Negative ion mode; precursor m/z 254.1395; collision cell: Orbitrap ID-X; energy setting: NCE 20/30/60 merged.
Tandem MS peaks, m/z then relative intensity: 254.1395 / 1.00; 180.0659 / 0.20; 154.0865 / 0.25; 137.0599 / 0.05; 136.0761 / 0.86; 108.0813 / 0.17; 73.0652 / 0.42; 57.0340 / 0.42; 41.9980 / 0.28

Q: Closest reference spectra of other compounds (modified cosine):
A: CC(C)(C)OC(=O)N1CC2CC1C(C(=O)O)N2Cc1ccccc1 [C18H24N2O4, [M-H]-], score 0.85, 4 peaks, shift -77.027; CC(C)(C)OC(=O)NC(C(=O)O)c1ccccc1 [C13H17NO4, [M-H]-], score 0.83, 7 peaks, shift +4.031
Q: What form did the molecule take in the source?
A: [M-H]-
Q: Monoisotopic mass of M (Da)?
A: 255.1471
Q: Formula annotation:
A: C13H21NO4
Q: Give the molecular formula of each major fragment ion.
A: 180.0659 C9H10NO3-; 154.0865 C8H12NO2-; 137.0599 C8H9O2-; 136.0761 C8H10NO-; 108.0813 C7H10N-; 73.0652 C4H9O-; 57.0340 C3H5O-; 41.9980 CNO-
Q: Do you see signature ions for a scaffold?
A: 41.9980 = cyanate
Q: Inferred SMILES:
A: C=CCC1(C(=O)O)CCCN1C(=O)OC(C)(C)C
